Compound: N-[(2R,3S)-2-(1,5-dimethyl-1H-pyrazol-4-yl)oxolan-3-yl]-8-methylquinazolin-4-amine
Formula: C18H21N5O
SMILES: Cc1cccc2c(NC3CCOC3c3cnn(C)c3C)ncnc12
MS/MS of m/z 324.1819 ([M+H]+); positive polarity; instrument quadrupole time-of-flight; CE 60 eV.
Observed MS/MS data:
- INTENSE: 109.077 / 132.069 / 143.061
- MODERATE: 91.055 / 116.050 / 131.060 / 145.076 / 160.088
CCS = 183.4
